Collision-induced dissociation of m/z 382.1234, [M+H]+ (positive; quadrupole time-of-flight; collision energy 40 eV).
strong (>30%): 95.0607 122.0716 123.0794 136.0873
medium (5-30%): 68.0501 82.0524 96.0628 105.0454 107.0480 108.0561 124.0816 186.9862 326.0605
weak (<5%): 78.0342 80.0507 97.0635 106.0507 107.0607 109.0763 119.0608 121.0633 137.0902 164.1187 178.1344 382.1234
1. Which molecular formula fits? C17H20FN3O4S
2. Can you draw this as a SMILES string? c1cc(C(=O)O)c(F)cc1S(=O)(=O)Nc1cnn(CC(C)C)c1C1CC1
